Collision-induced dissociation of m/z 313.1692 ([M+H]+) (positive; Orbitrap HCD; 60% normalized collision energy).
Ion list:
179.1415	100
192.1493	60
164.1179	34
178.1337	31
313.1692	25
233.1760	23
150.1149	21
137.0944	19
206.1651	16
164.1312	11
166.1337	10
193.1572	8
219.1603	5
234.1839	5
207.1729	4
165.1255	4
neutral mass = 312.1620
fragments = 233.1760 C13H21N4+, 206.1651 C12H20N3+, 192.1493 C11H18N3+, 179.1415 C10H17N3+, 178.1337 C10H16N3+, 164.1179 C9H14N3+, 150.1149 C9H14N2+, 137.0944 C7H11N3+
formula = C14H24N4O2S
name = 4-tert-butyl-6-(4-methanesulfonylpiperazin-1-yl)-2-methylpyrimidine
smiles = Cc1nc(N2CCN(S(C)(=O)=O)CC2)cc(C(C)(C)C)n1
